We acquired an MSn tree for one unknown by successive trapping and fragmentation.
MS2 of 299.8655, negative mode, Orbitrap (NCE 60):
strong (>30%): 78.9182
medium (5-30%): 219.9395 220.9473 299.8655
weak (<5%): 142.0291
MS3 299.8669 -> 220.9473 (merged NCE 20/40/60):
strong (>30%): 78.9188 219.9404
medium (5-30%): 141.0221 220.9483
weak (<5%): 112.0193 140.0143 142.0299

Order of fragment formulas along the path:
C9H4Br2NO- -(Br)-> C9H4BrNO-
What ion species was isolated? [M-H]-. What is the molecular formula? C9H5Br2NO. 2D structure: O=Cc1c[nH]c2cc(Br)c(Br)cc12. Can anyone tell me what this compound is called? 5,6-Dibromo-1H-indole-3-carbaldehyde.
